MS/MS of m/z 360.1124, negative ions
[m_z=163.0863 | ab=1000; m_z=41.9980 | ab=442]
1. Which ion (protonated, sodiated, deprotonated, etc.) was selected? [M+Cl]-
2. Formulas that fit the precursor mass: C18H19N3O3 (+1.1 ppm), C11H25ClN5O2P (-1.4 ppm), C16H24NO4P (-4.0 ppm), C12H20N7O2P (+4.3 ppm); 18 CHNOPSFCl formulas within 5 ppm
3. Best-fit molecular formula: C18H19N3O3
4. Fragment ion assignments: 41.9980 CNO-
5. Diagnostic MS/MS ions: 41.9980 = cyanate
6. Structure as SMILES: CN(C)C(=O)c1cccc(NC(=O)NC2COc3ccccc32)c1
7. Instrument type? Orbitrap ID-X
8. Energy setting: NCE 60%
